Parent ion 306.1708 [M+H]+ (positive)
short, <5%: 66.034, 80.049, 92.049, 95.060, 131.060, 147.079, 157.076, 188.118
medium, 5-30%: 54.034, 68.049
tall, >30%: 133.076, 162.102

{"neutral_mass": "305.1640", "candidate_formulas": "C10H20F5N5 (-1.2 ppm), C18H19N5 (-1.7 ppm), C17H23NO4 (+2.7 ppm), C15H25F2NOS (+3.4 ppm), C15H28FNS2 (-3.9 ppm); 7 CHNOPSFCl formulas within 5 ppm", "formula": "C18H19N5", "precursor_ion": "C18H20N5+", "smiles": "Cc1cc(N2CC(n3cnc4ccccc43)C2)nc(C2CC2)n1", "instrument": "Orbitrap ID-X", "collision_energy": "NCE 60"}
